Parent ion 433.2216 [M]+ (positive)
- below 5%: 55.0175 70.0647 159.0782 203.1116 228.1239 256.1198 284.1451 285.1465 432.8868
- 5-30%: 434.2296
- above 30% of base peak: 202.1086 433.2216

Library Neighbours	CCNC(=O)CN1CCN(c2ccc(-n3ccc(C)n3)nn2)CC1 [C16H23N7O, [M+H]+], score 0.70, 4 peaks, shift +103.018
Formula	C23H27N7O2
Fragments	202.1086 C10H12N5+; 70.0647 C4H8N+
Smiles	Cc1cc(C)n(-c2cc(N3CC(C(=O)N4CCN(c5ccc(O)cc5)CC4)C3)ncn2)n1
Instrument	Orbitrap ID-X
Collision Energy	stepped or merged NCE 20/45/60
